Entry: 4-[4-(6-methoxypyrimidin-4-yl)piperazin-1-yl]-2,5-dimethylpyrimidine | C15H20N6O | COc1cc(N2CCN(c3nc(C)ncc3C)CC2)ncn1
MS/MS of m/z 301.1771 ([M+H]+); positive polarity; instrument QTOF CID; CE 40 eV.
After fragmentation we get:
strong (>30%): 109.0764 [C6H9N2+] 137.0715 [C7H9N2O+] 150.1032 [C8H12N3+] 178.0980 [C9H12N3O+]
medium (5-30%): 82.0661 96.0448 107.0609 [C6H7N2+] 111.0557 [C5H7N2O+] 123.0922 152.0825 [C7H10N3O+] 176.1191 [C10H14N3+]
weak (<5%): 83.0612 [C4H7N2+] 109.0402 [C5H5N2O+] 122.0843 301.1772 [C15H21N6O+]
CCS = 173.4
